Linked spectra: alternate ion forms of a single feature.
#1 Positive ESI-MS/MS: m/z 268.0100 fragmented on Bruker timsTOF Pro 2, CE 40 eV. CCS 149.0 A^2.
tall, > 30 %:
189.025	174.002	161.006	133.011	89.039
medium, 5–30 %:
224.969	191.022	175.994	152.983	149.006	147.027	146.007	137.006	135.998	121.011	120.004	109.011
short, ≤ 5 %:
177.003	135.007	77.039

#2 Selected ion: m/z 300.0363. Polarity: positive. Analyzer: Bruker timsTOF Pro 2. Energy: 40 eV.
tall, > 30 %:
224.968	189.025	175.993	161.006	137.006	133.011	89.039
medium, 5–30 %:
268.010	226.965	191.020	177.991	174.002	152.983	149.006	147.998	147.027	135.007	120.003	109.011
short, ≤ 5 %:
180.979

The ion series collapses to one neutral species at 299.0289 from 268.0100 as [M+H-CH3OH]+; 299.0290 from 300.0363 as [M+H]+.
1. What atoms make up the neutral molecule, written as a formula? C12H13NO4S2
2. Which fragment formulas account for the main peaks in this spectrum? from the [M+H]+ precursor, 224.968 C9H5O3S2+, 175.993 C9H4O2S+, 161.006 C9H5OS+, 152.983 C7H5S2+, 133.011 C8H5S+
3. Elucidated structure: COC(=O)c1sc2ccccc2c1S(=O)(=O)N(C)C
4. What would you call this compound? methyl 3-(dimethylsulfamoyl)-1-benzothiophene-2-carboxylate
